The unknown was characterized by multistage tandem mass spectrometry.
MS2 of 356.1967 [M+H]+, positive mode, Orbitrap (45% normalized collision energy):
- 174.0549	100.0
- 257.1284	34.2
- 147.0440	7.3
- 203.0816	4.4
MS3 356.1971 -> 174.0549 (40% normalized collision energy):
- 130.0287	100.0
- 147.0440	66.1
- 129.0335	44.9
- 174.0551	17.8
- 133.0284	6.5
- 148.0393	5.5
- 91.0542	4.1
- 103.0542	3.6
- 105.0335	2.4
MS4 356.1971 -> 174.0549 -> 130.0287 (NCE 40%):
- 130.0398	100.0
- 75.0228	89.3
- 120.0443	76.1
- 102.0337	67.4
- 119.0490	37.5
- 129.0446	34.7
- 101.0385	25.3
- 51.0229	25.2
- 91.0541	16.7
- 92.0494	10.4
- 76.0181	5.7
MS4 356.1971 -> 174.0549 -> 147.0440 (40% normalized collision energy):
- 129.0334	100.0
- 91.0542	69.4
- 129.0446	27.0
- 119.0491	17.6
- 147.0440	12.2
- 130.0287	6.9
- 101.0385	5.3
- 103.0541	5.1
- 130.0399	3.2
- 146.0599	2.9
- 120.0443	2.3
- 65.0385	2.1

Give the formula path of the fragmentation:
C20H26N3O3+ -(C10H18N2O)-> C10H8NO2+ -(C2H4O)-> C8H4NO+
C20H26N3O3+ -(C10H18N2O)-> C10H8NO2+ -(CHN)-> C9H7O2+
1. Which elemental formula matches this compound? C20H25N3O3
2. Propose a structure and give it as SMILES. O=C1c2ccccc2C(=O)N1CCN1CCCC(N2CCCCC2=O)C1
3. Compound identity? 2-(2-{2-oxo-[1,3'-bipiperidin]-1'-yl}ethyl)-2,3-dihydro-1H-isoindole-1,3-dione
